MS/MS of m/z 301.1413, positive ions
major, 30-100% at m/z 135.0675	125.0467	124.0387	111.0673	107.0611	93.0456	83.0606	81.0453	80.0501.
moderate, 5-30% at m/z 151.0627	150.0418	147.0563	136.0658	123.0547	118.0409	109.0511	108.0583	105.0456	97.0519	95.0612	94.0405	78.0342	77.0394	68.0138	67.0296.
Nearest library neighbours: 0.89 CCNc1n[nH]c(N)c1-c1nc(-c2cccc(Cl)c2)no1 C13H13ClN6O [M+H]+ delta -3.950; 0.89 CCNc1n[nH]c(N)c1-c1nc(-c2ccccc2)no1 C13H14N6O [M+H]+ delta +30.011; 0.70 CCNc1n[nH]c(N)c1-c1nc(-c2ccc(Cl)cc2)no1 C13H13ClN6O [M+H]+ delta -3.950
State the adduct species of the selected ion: [M+H]+
Formula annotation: C14H16N6O2
What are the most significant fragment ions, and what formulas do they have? 150.0418 C5H4N5O+; 111.0673 C4H7N4+; 109.0511 C4H5N4+; 93.0456 C5H5N2+; 67.0296 C3H3N2+
Connectivity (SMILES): CCNc1n[nH]c(N)c1-c1nc(-c2ccc(OC)cc2)no1
Instrument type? Bruker timsTOF Pro 2
Which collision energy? 60 eV
CCS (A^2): 177.5
